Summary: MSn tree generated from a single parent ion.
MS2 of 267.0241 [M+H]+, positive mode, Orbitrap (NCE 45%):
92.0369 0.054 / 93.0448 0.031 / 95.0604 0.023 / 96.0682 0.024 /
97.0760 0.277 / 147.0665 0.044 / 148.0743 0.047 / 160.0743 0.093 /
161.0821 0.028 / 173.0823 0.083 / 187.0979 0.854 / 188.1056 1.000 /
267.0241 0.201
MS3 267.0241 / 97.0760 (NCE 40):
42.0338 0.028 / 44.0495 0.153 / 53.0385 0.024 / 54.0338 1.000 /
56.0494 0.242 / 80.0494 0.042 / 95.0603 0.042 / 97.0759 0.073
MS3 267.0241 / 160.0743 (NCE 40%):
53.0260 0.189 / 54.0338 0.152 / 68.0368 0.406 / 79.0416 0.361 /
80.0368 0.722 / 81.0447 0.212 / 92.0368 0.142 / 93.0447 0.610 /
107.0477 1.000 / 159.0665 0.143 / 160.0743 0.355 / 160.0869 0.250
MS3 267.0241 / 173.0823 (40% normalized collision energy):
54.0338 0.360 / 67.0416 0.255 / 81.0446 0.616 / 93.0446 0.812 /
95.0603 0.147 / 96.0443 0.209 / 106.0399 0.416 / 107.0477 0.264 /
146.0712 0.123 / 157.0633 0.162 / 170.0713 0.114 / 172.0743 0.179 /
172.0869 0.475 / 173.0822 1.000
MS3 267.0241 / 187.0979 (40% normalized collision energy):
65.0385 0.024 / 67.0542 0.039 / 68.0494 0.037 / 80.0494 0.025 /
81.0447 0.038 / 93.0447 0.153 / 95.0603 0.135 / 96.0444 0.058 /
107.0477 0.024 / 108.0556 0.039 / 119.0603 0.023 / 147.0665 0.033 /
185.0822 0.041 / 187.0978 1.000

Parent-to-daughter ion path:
C10H12BrN4+, minus C2H4Br gives C8H8N4+
C10H12BrN4+, minus CH3Br gives C9H9N4+
C10H12BrN4+, minus BrH gives C10H11N4+
formula	C10H11BrN4
smiles	Brc1c[nH]c(-c2nnc3n2CCCC3)c1
